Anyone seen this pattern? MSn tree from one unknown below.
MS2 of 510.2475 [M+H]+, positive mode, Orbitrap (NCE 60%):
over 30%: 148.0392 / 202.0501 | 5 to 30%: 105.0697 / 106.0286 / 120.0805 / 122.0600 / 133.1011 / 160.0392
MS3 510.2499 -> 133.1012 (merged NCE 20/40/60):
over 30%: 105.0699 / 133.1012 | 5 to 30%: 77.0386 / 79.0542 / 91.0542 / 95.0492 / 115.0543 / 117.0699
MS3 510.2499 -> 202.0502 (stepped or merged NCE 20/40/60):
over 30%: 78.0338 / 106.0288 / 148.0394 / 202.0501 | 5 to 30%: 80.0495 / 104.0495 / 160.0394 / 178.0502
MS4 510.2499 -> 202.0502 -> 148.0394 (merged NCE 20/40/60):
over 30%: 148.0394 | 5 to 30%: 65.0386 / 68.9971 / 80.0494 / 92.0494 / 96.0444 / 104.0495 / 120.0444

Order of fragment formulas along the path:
C29H36NO7+ -(C19H23NO7)-> C10H13+
C29H36NO7+ -(C18H28O4)-> C11H8NO3+ -(C3H2O)-> C8H6NO2+
Q: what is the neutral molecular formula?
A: C29H35NO7
Q: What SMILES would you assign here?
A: c1(-c2cc3c(c(=O)o2)CC2C(C)(CCC4C(C)(COC(C)=O)C(OC(C)=O)CCC24C)O3)cccnc1
Q: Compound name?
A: Pyripyropene O
Q: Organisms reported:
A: Aspergillus fumigatus
